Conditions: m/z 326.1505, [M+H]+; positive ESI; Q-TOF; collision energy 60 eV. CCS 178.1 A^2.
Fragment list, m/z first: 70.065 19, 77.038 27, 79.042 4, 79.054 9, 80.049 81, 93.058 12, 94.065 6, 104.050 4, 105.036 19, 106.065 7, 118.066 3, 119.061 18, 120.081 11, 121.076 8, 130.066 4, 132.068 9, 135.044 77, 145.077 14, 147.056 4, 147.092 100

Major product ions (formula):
147.092 C9H11N2+; 145.077 C9H9N2+; 135.044 C8H7O2+; 119.061 C7H7N2+; 93.058 C6H7N+; 80.049 C5H6N+; 77.038 C6H5+; 70.065 C4H8N+
What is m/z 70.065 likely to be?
C4H8N+
What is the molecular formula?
C18H19N3O3
Ring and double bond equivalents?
11
Top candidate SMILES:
O=C(NCc1ccc2c(c1)OCO2)N1CCCC1c1ccncc1
